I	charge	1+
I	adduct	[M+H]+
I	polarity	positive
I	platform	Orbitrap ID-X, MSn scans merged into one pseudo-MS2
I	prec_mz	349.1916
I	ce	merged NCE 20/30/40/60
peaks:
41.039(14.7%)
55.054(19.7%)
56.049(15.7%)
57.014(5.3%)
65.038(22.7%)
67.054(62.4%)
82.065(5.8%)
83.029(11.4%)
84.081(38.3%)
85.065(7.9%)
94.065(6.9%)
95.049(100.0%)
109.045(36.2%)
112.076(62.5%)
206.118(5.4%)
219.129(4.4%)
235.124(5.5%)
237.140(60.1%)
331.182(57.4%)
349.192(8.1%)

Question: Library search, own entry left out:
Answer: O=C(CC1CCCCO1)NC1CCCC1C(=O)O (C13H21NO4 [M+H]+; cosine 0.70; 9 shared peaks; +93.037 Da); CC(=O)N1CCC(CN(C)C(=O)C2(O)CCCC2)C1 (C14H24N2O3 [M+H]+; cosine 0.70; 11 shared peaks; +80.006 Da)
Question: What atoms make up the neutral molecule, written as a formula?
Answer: C19H25FN2O3
Question: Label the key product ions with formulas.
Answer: 331.182 C19H24FN2O2+, 237.140 C13H18FN2O+, 112.076 C6H10NO+, 95.049 C6H7O+, 67.054 C5H7+
Question: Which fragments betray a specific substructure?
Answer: 109.045 = fluorobenzyl; 84.081 = tetrahydropyridinium (piperidine type)
Question: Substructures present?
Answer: amide; alcohol; benzene ring; piperidine; aryl fluoride
Question: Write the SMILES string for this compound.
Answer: O=C(NCc1ccc(F)cc1)C1CCN(C(=O)C2(O)CCCC2)CC1
